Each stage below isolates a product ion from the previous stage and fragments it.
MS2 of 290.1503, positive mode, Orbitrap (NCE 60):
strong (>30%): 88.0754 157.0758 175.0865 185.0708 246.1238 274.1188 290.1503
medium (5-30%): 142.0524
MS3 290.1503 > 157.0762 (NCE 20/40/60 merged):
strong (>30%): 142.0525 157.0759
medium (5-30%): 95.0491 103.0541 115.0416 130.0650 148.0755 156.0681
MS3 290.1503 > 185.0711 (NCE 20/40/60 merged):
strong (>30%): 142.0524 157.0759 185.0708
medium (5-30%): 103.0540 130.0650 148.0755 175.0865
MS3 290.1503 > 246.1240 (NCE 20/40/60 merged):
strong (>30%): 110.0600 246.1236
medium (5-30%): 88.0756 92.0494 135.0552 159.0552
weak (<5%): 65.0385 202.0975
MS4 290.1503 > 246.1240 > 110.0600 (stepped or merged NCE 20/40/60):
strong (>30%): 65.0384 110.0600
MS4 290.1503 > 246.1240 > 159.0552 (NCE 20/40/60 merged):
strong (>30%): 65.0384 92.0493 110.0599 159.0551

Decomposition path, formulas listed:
C15H20N3O3+ -(C5H11NO3)-> C10H9N2+
C15H20N3O3+ -(C4H11NO2)-> C11H9N2O+
C15H20N3O3+ -(C2H4O)-> C13H16N3O2+ -(C4H9NO)-> C9H7N2O+
adduct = [M+H]+
formula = C15H19N3O3
smiles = C1CN(c2cc(=O)n3cc(C)cc(C(C)O)c3n2)CCO1
